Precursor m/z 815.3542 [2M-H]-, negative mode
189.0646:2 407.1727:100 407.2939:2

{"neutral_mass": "408.1798", "formula": "C22H24N4O4", "precursor_ion": "C44H47N8O8-", "rdbe": "13", "instrument": "Bruker timsTOF Pro 2", "collision_energy": "20/40/60 eV combined", "ccs": "292.1"}
